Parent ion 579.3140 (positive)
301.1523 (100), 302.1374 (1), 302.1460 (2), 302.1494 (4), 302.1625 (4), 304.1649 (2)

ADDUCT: [2M+Na]+
FORMULA: C15H22N2O3
FRAGMENTS: 301.1523 C15H22N2NaO3+
INSTRUMENT: Bruker timsTOF Pro 2
COLLISION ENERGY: 20/40 eV combined
CCS: 235.4
